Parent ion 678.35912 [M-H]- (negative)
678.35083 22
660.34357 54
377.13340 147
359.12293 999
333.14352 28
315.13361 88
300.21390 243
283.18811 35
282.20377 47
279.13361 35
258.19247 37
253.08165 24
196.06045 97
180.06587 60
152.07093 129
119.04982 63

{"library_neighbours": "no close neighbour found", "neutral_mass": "679.3653", "formula": "C30H49N9O9", "precursor_ion": "C30H48N9O9-", "name": "Thymopentin", "smiles": "CC(C)C(NC(=O)C(CC(=O)O)NC(=O)C(CCCCN)NC(=O)C(N)CCCN=C(N)N)C(=O)NC(Cc1ccc(O)cc1)C(=O)O", "instrument": "Orbitrap ID-X", "collision_energy": "NCE 30%"}
